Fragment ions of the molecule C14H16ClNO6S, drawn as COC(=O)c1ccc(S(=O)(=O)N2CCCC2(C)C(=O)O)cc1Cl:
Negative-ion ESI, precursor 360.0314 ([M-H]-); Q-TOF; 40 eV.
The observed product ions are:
mz <- c(105.0337, 110.9999, 125.9875, 133.0291, 141.0107, 148.0406, 149.0244, 169.0057, 184.0165, 185.0011, 232.9678)
intensity <- c(11, 63, 4, 3, 23, 2, 3, 13, 5, 100, 19)
ann <- c("C7H5O-", "C6H4Cl-", NA, "C8H5O2-", "C7H6ClO-", NA, NA, "C8H6ClO2-", NA, NA, "C8H6ClO4S-")
Collision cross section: 176.6
